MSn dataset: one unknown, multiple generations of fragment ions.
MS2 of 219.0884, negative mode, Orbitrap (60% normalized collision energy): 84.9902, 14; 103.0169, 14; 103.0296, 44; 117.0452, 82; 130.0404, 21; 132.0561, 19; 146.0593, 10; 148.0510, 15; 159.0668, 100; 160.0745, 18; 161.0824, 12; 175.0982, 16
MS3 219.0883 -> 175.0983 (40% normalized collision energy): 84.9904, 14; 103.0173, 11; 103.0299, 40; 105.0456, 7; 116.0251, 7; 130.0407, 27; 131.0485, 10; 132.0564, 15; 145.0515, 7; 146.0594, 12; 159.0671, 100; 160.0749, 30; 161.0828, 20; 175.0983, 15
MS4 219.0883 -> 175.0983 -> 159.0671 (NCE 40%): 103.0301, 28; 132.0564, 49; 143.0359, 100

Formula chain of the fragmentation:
C10H11N4O2- -(CO2)-> C9H11N4- -(CH4)-> C8H7N4-
Precursor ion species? [M-H]-. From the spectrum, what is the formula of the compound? C10H12N4O2. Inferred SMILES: CN(C)c1ncnc2c1cc(C(=O)O)n2C.
